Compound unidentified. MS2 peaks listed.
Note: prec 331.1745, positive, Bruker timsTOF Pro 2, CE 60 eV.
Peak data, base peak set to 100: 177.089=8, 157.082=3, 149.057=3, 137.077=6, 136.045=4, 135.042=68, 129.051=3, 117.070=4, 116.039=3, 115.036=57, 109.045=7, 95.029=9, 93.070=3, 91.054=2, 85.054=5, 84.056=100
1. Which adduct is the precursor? [M+H]+
2. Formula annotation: C15H21F3N4O
3. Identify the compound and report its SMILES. CN(Cc1nncn1C)C(=O)C1C2CCC(CC2)C1C(F)(F)F
